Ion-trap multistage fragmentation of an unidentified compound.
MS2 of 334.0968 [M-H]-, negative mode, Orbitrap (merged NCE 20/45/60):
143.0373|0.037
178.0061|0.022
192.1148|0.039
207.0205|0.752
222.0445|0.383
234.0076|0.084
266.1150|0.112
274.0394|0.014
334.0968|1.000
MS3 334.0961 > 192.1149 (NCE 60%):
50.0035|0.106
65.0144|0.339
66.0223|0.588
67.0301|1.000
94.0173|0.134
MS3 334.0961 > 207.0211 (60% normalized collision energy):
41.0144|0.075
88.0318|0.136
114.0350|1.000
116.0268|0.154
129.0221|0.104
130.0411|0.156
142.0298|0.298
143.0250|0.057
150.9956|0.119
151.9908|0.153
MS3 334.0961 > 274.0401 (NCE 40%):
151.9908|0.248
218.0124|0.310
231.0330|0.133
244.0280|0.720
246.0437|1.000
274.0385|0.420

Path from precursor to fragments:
C16H17ClN3O3- -(C3H8O)-> C13H9ClN3O2-
{"formula": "C16H18ClN3O3", "smiles": "COc1ccc(Cl)cc1-c1cc(NC(=O)CC2CCOC2)n[nH]1"}
